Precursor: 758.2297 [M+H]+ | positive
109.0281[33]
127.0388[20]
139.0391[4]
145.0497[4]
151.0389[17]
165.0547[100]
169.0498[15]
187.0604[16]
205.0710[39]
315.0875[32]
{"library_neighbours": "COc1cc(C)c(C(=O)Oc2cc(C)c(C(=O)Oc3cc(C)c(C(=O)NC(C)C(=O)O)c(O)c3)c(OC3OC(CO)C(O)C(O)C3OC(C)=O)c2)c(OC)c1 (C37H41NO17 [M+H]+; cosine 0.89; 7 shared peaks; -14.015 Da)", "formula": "C36H39NO17", "precursor_ion": "C36H40NO17+", "fragments": "315.0875 C17H15O6+, 205.0710 C8H13O6+, 165.0547 C9H9O3+, 127.0388 C6H7O3+, 109.0281 C6H5O2+", "class": "Tannins / Hydrolyzable tannins", "name": "Amidepsine I", "smiles": "c1c(OC)cc(C)c(C(=O)Oc2cc(C)c(C(=O)Oc3cc(C)c(C(=O)NC(C)C(=O)O)c(O)c3)c(OC3OC(CO)C(O)C(O)C3OC(C)=O)c2)c1O", "instrument": "Orbitrap ID-X", "collision_energy": "NCE 20"}
